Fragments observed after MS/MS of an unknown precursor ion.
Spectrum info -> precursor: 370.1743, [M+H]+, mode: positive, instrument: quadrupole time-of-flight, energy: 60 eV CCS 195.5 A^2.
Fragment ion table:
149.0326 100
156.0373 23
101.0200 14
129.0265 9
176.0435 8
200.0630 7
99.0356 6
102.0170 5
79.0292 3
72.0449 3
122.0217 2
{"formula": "C18H22F3N3O2", "smiles": "CC(C)(C)c1ccc(OCCNC(=O)Cn2ccc(C(F)(F)F)n2)cc1"}
